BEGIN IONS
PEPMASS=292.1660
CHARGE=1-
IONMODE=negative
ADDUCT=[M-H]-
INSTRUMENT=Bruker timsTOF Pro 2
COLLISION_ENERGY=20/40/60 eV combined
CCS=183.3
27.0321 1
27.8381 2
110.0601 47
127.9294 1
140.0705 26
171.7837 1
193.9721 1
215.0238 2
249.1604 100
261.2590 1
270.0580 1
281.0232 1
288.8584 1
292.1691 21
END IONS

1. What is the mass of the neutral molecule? 293.1739
2. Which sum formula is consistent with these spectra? C15H23N3O3
3. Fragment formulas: 110.0601 C6H8NO-
4. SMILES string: CC(C)n1cc(CNC(=O)CCCC2CC2)c(=O)[nH]c1=O
